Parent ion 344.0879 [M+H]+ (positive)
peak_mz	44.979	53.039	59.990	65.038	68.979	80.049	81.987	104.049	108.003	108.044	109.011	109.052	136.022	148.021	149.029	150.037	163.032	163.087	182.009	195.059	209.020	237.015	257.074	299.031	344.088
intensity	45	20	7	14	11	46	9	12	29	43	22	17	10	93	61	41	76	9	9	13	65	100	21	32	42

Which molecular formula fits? C17H17N3OS2. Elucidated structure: CCNC(=S)Nc1ccc(OCc2nc3ccccc3s2)cc1. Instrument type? Orbitrap ID-X, MSn scans merged into one pseudo-MS2. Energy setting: merged NCE 20/30/40/60.
